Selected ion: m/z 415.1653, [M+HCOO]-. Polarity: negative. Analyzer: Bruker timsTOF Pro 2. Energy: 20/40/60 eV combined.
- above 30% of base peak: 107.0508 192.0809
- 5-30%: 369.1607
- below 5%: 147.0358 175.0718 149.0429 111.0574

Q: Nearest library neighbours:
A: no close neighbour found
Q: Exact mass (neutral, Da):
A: 370.1675
Q: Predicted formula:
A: C16H26N4O4S
Q: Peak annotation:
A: 369.1607 C16H25N4O4S-, 192.0809 C6H14N3O2S-, 107.0508 C7H7O-
Q: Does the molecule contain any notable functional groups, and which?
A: sulfonamide; urea; benzene ring; piperazine
Q: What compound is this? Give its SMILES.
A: Cc1cccc(OCCNC(=O)N2CCN(S(=O)(=O)N(C)C)CC2)c1
